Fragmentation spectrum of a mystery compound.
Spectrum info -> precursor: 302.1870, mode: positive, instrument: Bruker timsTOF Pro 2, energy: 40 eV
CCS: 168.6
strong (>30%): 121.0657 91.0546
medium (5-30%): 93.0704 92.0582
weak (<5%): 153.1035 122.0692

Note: [M+H]+ assumed; M = 302.1870 - 1.0073 = 301.1797 Da.
Accurate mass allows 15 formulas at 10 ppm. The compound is C17H23N3O2 (+2.3 ppm, 8 rings plus double bonds).
How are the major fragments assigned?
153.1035 C8H13N2O+, loss of C9H11NO
121.0657 C8H9O+, loss of C9H15N3O
93.0704 C7H9+, loss of C10H15N3O2
91.0546 C7H7+, loss of C10H17N3O2; benzyl/tropylium
Final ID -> COc1ccccc1CNCC1CCOC1c1ccnn1C | C17H23N3O2
